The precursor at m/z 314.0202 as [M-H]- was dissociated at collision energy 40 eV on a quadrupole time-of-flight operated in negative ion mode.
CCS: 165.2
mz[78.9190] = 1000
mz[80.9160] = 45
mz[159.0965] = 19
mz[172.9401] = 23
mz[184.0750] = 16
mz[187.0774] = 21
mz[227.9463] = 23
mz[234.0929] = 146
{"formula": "C13H15BrFNO2", "diagnostic_ions": "78.9190 = bromide", "groups": "amide, benzene ring, aryl fluoride, aryl bromide", "smiles": "O=C(NCc1ccc(Br)c(F)c1)C1CCOCC1", "name": "N-[(4-bromo-3-fluorophenyl)methyl]oxane-4-carboxamide"}
